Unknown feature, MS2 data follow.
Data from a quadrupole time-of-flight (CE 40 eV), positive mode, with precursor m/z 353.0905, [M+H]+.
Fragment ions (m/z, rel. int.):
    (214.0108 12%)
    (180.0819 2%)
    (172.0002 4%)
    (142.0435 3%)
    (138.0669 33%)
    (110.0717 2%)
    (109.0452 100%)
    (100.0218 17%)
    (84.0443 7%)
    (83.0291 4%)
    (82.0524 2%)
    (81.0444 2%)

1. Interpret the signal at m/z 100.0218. C4H6NS+
2. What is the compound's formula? C15H17FN4OS2
3. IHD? 9
4. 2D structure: C=CCNc1nnc(SCC(=O)N(C)Cc2ccc(F)cc2)s1
5. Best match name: N-[(4-fluorophenyl)methyl]-N-methyl-2-({5-[(prop-2-en-1-yl)amino]-1,3,4-thiadiazol-2-yl}sulfanyl)acetamide
